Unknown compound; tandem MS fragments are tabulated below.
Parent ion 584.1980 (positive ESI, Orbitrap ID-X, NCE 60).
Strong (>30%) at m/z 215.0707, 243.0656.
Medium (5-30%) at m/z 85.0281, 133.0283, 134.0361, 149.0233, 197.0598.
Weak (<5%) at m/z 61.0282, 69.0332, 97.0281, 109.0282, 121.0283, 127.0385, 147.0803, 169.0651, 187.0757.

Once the [M+NH4]+ adduct is accounted for, M = 584.1980 - 18.0338 = 566.1642 Da.
Candidates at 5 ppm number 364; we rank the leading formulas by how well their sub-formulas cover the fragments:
C36H23FN2O4 0.0 ppm, 100%
C22H27ClN8O8 +0.2 ppm, 100%
C27H34O9S2 -0.4 ppm, 100%
C26H30O14 +1.1 ppm, 100%
Tie-break: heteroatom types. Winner C26H30O14 (+1.1 ppm, RDBE 12); runner-up C27H34O9S2 needs more element kinds.
Can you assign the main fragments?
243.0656 C14H11O4+, loss of C12H23NO10
215.0707 C13H11O3+, loss of C13H23NO11
197.0598 C13H9O2+, loss of C13H25NO12
149.0233 C8H5O3+, loss of C18H29NO11
134.0361 C8H6O2+, loss of C18H28NO12
133.0283 C8H5O2+, loss of C18H29NO12
85.0281 C4H5O2+, loss of C22H29NO12
Which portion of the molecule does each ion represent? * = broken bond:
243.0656 *Oc1cc(O)cc(-c2cc3ccc(O*)cc3o2)c1
134.0361 *Oc1ccc2cc(*)oc2c1
133.0283 *Oc1ccc2cc(*)oc2c1
Assign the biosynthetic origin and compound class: Shikimates and Phenylpropanoids; Isoflavonoids; 2-arylbenzofurans
Reported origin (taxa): Morus alba
Name: Mulberroside F; Formula: C26H30O14; SMILES: OCC1OC(Oc2cc(O)cc(-c3cc4ccc(OC5OC(CO)C(O)C(O)C5O)cc4o3)c2)C(O)C(O)C1O
